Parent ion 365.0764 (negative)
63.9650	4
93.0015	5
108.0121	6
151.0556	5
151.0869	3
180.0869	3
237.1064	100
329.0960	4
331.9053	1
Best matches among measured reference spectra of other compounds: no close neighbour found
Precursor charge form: [M+Cl]-
Which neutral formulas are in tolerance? C14H22N2O3S2 (-0.6 ppm), C17H18F4S (+1.4 ppm), C12H13F3N6O2 (+5.4 ppm), C14H19FN2O4S (+6.2 ppm), C9H20ClFN6O2S (+8.8 ppm); 71 CHNOPSFCl formulas within 10 ppm
Molecular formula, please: C14H22N2O3S2
Which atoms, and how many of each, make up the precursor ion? C14H22ClN2O3S2-
Formula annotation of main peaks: 237.1064 C12H17N2OS-; 108.0121 C2H6NO2S-; 93.0015 C2H5O2S-
Resolved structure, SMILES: c12sc(CNC(=O)CNS(=O)(=O)CC)cc1CCCCC2
Which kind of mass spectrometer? Bruker timsTOF Pro 2
CE: 40 eV
Collision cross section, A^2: 186.0
